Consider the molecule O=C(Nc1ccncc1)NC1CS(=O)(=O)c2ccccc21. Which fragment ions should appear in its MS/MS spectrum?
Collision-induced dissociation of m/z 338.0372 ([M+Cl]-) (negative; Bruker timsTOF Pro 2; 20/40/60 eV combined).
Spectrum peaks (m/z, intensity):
m/z 93.0462 ... 591 [C5H5N2-], 144.0458 ... 652 [C9H6NO-], 182.0276 ... 1000 [C8H8NO2S-], 302.0616 ... 227 [C14H12N3O3S-].
